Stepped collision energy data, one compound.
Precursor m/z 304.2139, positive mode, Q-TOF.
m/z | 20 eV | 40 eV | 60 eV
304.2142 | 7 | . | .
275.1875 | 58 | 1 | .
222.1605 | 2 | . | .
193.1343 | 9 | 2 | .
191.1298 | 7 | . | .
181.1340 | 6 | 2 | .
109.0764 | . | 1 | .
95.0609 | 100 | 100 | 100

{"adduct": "[M+H]+", "fragments": "275.1875 C15H23N4O+; 95.0609 C5H7N2+", "formula": "C16H25N5O", "smiles": "CCn1nccc1C1OCCCC1CNCc1cnn(C)c1"}
